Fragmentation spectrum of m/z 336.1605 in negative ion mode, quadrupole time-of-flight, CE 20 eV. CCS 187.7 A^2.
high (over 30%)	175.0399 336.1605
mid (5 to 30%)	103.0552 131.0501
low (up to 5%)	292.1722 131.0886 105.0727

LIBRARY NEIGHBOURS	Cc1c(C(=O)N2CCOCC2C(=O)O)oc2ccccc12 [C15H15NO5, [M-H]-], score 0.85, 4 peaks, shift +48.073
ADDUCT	[M-H]-
CANDIDATE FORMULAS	C21H23NO3 (-0.1 ppm), C16H24ClN5O (+2.5 ppm), C16H23F4NO2 (+3.8 ppm), C12H28N5O2PS (-7.0 ppm); 36 CHNOPSFCl formulas within 10 ppm
FORMULA	C21H23NO3
FRAGMENTS	292.1722 C20H22NO-, 175.0399 C10H7O3-, 131.0501 C9H7O-, 103.0552 C8H7-
NEUTRAL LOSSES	CO2 (carbon dioxide) to 292.1722
RDBE	11
SMILES	Cc1cccc(CC2CN(C(=O)CC(C(=O)O)c3ccccc3)C2)c1
